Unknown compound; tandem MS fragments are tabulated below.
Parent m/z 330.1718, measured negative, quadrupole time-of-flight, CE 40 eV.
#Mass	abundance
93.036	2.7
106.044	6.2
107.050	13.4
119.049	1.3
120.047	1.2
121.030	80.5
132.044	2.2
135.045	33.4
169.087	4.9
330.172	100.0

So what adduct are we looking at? [M-H]-. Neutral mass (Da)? 331.1784. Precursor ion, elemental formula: C19H24NO4-. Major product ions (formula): 169.087 C9H13O3-; 135.045 C8H7O2-; 121.030 C7H5O2-; 107.050 C7H7O-; 106.044 C7H6O-. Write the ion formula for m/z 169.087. C9H13O3-. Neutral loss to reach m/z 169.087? C10H11NO. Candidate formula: C19H25NO4. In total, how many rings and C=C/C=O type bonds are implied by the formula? 8. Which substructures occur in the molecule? amide; phenol; benzene ring; morpholine. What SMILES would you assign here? O=C(N1CCOC(c2cccc(O)c2)C1)C1(C2CC2)CCOCC1.
